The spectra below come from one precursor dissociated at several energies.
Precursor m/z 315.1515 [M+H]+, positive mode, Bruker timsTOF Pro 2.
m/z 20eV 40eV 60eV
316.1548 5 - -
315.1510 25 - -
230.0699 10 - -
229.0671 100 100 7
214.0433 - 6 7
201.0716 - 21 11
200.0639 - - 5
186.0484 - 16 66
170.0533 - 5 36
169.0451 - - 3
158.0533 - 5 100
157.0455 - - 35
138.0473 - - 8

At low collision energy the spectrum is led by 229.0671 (C14H10FO2+); at high energy, 158.0533 (C11H7F+) takes over.
- For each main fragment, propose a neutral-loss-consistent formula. 229.0671 C14H10FO2+; 201.0716 C13H10FO+; 186.0484 C12H7FO+; 170.0533 C12H7F+; 158.0533 C11H7F+; 157.0455 C11H6F+
- Determine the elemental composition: C18H19FN2O2
- Name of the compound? (3R)-1-{3-fluoro-4'-methoxy-[1,1'-biphenyl]-4-carbonyl}pyrrolidin-3-amine
- Compound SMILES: COc1ccc(-c2ccc(C(=O)N3CCC(N)C3)c(F)c2)cc1
